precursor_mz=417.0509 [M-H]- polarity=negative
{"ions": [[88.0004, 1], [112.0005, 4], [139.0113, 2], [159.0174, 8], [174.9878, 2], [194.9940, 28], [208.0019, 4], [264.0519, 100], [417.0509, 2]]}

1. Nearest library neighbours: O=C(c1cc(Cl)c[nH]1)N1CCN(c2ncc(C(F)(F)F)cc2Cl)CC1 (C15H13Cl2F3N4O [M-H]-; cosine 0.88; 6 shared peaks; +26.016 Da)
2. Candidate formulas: C11H13F3N4O10 (-0.5 ppm), C11H21F3O9S2 (+0.6 ppm), C17H15Cl2F3N4O (+1.6 ppm), C18H24ClO3PS2 (-2.7 ppm); 151 CHNOPSFCl formulas within 5 ppm
3. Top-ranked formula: C17H15Cl2F3N4O
4. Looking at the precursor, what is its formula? C17H14Cl2F3N4O-
5. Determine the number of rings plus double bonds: 10
6. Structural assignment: O=C(Nc1cccc(Cl)c1)N1CCN(c2ncc(C(F)(F)F)cc2Cl)CC1
7. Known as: 4-[3-CHLORO-5-(TRIFLUOROMETHYL)PYRIDIN-2-YL]-N-(3-CHLOROPHENYL)PIPERAZINE-1-CARBOXAMIDE
8. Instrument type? Orbitrap ID-X, MSn scans merged into one pseudo-MS2
9. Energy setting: stepped or merged NCE 20/30/40/60
